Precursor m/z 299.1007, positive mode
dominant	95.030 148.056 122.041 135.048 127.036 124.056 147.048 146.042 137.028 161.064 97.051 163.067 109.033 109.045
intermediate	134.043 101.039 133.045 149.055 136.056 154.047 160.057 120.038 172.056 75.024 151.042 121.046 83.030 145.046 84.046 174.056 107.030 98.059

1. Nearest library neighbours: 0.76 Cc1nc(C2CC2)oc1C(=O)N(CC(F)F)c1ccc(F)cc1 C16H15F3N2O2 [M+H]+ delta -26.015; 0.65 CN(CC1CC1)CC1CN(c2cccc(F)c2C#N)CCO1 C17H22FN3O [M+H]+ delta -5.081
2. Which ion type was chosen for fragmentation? [M+H]+
3. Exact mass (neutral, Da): 298.0929
4. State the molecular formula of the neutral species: C14H13F3N2O2
5. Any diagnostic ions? 109.045 = fluorobenzyl
6. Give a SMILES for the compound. Cc1nc(C)c(C(=O)N(CC(F)F)c2ccc(F)cc2)o1
7. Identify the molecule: N-(2,2-difluoroethyl)-N-(4-fluorophenyl)-2,4-dimethyl-1,3-oxazole-5-carboxamide
8. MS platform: Bruker timsTOF Pro 2
9. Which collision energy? 60 eV
10. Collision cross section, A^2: 164.0
